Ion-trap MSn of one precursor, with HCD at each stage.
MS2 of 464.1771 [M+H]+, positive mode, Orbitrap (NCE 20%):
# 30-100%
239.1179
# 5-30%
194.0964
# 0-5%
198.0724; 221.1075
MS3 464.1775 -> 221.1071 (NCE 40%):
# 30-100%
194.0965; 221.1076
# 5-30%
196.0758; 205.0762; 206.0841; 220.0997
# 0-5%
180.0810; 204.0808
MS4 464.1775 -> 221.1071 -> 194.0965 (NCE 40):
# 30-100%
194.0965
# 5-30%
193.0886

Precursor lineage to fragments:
C26H24F2N3O3+ -(C11H11F2NO3)-> C15H13N2+ -(CHN)-> C14H12N+
FORMULA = C26H23F2N3O3
SMILES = c1(F)cc(F)cc(CC(=O)NC(C)C(=O)NC2C(=O)N(C)c3ccccc3-c3ccccc32)c1
